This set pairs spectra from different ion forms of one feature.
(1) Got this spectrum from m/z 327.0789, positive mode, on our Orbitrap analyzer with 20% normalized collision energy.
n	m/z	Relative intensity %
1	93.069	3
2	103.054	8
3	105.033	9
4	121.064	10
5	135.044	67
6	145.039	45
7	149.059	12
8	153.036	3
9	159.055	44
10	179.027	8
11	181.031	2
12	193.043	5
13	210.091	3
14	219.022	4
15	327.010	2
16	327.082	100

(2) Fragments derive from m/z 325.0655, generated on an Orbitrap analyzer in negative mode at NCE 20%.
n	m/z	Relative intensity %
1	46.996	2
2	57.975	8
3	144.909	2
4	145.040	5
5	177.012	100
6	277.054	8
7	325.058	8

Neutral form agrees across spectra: 326.0716 from 327.0789 as [M+H]+; 326.0728 from 325.0655 as [M-H]-.
What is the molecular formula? C17H14N2O3S
Compound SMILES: Cc1ccc(O)c(C(=O)CSc2nnc(-c3ccccc3)o2)c1
